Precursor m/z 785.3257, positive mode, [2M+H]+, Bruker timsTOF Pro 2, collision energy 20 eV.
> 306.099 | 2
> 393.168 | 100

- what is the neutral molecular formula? C20H20N6O3
- Annotated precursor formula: C40H41N12O6+
- Which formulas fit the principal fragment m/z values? 393.168 C20H21N6O3+
- Which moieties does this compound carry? amide; benzene ring; pyridine; morpholine
- Suggested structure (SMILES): Cc1ccc(NC(=O)c2ccc(-n3cncn3)nc2)cc1C(=O)N1CCOCC1
